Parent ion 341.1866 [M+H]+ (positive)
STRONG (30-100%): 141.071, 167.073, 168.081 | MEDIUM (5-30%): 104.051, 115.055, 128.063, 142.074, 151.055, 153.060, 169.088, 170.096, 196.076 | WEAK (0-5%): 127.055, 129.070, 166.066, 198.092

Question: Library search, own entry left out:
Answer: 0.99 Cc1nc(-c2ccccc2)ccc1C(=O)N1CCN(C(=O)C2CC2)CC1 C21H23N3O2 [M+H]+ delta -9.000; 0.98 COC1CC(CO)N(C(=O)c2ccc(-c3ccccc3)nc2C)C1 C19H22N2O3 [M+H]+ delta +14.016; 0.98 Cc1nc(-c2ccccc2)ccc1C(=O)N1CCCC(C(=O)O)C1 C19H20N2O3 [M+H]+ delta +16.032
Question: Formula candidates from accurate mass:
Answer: C20H24N2O3 (+1.9 ppm), C10H25FN8O2S (-3.5 ppm), C14H25N6O2P (+4.9 ppm), C15H24F4N2O2 (+5.7 ppm); 41 CHNOPSFCl formulas within 10 ppm
Question: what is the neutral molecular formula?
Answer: C20H24N2O3
Question: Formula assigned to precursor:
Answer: C20H25N2O3+
Question: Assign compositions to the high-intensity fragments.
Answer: 198.092 C13H12NO+; 196.076 C13H10NO+; 170.096 C12H12N+; 168.081 C12H10N+; 167.073 C12H9N+; 153.060 C11H7N+; 151.055 C12H7+; 104.051 C7H6N+
Question: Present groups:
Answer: amide; methoxy; benzene ring; pyridine; pyrrolidine
Question: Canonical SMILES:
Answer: COCC1CC(OC)CN1C(=O)c1ccc(-c2ccccc2)nc1C
Question: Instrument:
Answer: Bruker timsTOF Pro 2
Question: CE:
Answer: 60 eV
Question: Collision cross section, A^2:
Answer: 185.3
